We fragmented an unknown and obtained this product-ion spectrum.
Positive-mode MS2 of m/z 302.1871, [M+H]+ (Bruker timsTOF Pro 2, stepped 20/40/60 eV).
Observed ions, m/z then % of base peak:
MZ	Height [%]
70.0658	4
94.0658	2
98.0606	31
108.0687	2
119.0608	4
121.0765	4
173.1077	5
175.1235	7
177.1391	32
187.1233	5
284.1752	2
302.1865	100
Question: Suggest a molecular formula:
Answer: C17H23N3O2
Question: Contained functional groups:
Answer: amide; lactam; aniline nitrogen; benzene ring; piperidine
Question: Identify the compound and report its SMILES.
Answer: O=C1CCCC(C(=O)Nc2ccccc2N2CCCCC2)N1
